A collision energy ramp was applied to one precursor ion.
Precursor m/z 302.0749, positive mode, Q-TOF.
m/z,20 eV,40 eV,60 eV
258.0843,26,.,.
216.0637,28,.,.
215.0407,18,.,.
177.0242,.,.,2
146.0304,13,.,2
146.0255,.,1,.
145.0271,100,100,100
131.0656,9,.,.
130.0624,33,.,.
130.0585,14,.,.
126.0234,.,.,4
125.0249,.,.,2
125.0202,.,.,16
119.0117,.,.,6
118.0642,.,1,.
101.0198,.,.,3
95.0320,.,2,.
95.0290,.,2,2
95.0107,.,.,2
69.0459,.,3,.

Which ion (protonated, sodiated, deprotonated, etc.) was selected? [M+H]+
Identify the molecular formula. C12H10F3N3O3
What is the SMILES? CC(NC(=O)Cc1cc(F)c(F)cc1F)c1noc(O)n1
